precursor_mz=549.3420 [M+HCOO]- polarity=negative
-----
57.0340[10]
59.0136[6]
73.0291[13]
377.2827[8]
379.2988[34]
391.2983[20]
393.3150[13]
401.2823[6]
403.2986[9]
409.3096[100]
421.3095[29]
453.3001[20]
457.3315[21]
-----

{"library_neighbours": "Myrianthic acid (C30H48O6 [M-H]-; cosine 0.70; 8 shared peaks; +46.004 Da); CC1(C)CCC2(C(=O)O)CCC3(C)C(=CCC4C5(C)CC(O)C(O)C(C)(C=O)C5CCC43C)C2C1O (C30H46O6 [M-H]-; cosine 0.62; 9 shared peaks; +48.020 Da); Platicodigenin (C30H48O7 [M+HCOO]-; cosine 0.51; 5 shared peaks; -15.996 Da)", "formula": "C30H48O6", "precursor_ion": "C31H49O8-", "diagnostic_ions": "59.0136 = acetate or sugar cross-ring ion", "class": "Triterpenoids", "np_class": "Terpenoids; Triterpenoids", "smiles": "C12(C(=O)O)CCC(C)(C)C(O)C1C1=CCC3C4(C)CC(O)C(O)C(C)(CO)C4CCC3(C)C1(C)CC2", "name": "arjungenin", "reported_from": "Vochysia divergens, Terminalia engleri and others", "instrument": "Orbitrap ID-X", "collision_energy": "NCE 60"}
